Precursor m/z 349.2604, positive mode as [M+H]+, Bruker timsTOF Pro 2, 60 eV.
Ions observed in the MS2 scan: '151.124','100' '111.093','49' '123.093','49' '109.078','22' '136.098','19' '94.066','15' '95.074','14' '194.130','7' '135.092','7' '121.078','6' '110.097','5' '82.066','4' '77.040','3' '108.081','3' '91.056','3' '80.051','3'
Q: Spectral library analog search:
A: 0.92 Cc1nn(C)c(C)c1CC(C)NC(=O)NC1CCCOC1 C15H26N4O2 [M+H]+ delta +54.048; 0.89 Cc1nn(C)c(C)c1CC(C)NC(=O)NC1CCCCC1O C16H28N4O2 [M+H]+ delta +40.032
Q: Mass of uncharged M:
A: 348.2525
Q: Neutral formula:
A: C19H32N4O2
Q: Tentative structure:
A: CCOC1CC(NC(=O)NC(CC)c2c(C)nn(C)c2C)C12CCC2
